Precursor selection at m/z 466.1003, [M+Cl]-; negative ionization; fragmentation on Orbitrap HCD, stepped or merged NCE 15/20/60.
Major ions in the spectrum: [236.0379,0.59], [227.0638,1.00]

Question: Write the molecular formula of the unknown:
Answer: C24H21N3O3S
Question: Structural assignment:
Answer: COc1ccccc1NC(=O)CC1SC(=Nc2ccccc2)N(c2ccccc2)C1=O
